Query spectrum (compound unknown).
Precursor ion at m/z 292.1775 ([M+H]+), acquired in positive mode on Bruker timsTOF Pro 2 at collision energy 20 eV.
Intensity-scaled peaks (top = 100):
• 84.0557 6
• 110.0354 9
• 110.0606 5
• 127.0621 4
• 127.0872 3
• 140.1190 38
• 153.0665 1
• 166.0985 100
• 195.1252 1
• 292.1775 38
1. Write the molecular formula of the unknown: C14H21N5O2
2. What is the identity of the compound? 3-(1-butyl-1H-pyrazol-5-yl)-1-[(3,5-dimethyl-1,2-oxazol-4-yl)methyl]urea
3. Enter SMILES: CCCCn1nccc1NC(=O)NCc1c(C)noc1C
